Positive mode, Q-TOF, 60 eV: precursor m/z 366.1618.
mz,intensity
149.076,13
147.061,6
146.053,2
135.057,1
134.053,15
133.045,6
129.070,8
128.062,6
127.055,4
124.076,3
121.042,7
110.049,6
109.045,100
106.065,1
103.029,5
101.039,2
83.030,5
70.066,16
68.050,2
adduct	[M+H]+
candidate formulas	C12H23N5O8 (-0.4 ppm), C21H20FN3O2 (+1.6 ppm), C17H16FN9 (+8.9 ppm); 73 CHNOPSFCl formulas within 10 ppm
formula	C21H20FN3O2
fragments	134.053 C9H7F+; 109.045 C7H6F+; 70.066 C4H8N+
diagnostic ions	109.045 = fluorobenzyl, 70.066 = pyrrolinium (proline/pyrrolidine immonium)
name	6-({1-[3-(4-fluorophenyl)cyclobutanecarbonyl]pyrrolidin-3-yl}oxy)pyridine-3-carbonitrile
smiles	O(c1ccc(C#N)cn1)C1CCN(C(=O)C2CC(c3ccc(F)cc3)C2)C1
